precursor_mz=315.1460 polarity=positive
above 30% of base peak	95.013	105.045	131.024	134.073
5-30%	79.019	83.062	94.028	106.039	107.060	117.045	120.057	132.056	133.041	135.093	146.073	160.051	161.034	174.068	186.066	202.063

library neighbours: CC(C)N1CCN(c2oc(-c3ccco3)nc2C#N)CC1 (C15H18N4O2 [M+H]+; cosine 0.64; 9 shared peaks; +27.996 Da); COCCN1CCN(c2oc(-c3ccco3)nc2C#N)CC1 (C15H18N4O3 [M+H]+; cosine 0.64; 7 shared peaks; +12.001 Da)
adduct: [M+H]+
neutral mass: 314.1379
formula: C16H18N4O3
fragments: 146.073 C8H8N3+, 134.073 C7H8N3+, 133.041 C7H5N2O+, 131.024 C7H3N2O+, 105.045 C6H5N2+
smiles: CC(C)C(=O)N1CCN(c2oc(-c3ccco3)nc2C#N)CC1
instrument: Bruker timsTOF Pro 2
collision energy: 60 eV
